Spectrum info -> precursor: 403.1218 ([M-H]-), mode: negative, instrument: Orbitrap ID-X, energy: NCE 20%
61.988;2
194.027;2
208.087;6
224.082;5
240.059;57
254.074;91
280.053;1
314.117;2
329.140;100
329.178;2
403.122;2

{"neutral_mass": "404.1307", "formula": "C22H20N4O2S", "precursor_ion": "C22H19N4O2S-", "smiles": "COc1ccc(NC(=O)CSc2cc(C)nc3c(-c4ccccc4)cnn23)cc1"}
